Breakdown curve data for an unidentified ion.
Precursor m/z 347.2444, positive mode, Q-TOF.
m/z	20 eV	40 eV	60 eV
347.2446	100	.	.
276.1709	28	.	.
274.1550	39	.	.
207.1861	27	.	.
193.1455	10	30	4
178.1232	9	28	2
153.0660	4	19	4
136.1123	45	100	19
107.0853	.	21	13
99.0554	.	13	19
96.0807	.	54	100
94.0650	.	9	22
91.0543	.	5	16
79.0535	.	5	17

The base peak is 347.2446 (C19H31N4O2+) when the collision energy is low and 96.0807 (C6H10N+) when it is high.
adduct	[M+H]+
formula	C19H30N4O2
smiles	c1(NC(=O)CCN2CCC3(CC2)CC3CN(C)C2CC2)cc(C)on1
name	3-(1-{[cyclopropyl(methyl)amino]methyl}-6-azaspiro[2.5]octan-6-yl)-N-(5-methyl-1,2-oxazol-3-yl)propanamide
